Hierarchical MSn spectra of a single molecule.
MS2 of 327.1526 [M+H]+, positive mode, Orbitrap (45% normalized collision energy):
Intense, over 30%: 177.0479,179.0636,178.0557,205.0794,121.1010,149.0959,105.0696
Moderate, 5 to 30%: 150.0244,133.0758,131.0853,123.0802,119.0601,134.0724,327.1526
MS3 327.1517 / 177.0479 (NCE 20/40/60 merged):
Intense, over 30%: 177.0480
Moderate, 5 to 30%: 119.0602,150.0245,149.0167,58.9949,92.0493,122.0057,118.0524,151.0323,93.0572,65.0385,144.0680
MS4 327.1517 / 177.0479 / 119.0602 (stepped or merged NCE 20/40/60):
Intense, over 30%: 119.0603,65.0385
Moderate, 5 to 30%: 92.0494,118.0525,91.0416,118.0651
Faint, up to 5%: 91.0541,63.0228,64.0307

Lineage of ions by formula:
C19H23N2OS+, minus C10H14O gives C9H9N2S+, minus C2H2S gives C7H7N2+
Question: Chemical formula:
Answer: C19H22N2OS
Question: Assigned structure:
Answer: CCn1c(SCCOc2ccc(C)c(C)c2)nc2ccccc21
